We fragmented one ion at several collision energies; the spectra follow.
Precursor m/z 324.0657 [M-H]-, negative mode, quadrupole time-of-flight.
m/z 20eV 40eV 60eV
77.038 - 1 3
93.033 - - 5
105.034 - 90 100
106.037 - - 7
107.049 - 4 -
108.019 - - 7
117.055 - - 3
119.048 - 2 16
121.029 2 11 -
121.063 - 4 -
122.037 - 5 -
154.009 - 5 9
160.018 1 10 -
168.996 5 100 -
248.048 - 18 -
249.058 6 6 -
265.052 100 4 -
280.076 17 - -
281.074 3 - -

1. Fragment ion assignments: 280.076 C12H14N3O3S-; 248.048 C11H10N3O2S-; 168.996 C7H5O3S-; 121.029 C7H5O2-; 105.034 C7H5O-
2. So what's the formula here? C13H15N3O5S
3. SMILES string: COc1ccc(CC(=O)O)cc1S(=O)(=O)Nc1cnn(C)c1
